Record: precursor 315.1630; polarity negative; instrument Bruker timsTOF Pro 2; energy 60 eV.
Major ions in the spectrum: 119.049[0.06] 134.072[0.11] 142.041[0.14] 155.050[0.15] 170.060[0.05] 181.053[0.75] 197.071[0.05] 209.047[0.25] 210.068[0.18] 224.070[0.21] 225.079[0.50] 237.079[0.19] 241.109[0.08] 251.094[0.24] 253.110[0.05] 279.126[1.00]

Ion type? [M-H]-
Formula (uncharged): C17H21FN4O
Compound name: N-[2-fluoro-6-(pyrrolidin-1-yl)phenyl]-5-(propan-2-yl)-1H-pyrazole-3-carboxamide
Identify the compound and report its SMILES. c1cc(F)c(NC(=O)c2cc(C(C)C)[nH]n2)c(N2CCCC2)c1
